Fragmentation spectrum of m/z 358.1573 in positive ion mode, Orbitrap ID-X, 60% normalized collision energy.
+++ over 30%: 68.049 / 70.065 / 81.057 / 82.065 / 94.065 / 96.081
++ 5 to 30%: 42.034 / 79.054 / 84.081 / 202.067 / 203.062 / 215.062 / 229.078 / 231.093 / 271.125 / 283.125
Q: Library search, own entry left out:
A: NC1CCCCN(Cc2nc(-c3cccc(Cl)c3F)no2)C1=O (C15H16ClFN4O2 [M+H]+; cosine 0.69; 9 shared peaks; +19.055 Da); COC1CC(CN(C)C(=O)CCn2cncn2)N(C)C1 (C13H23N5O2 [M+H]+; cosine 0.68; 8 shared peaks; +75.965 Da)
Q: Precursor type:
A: [M+H]+
Q: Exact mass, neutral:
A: 357.1489
Q: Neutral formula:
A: C19H20FN3O3
Q: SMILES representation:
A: C1C2CC(CN2C)N1c1cc2c(cc1F)c(=O)c(C(=O)O)cn2C1CC1
Q: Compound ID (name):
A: Danofloxacin
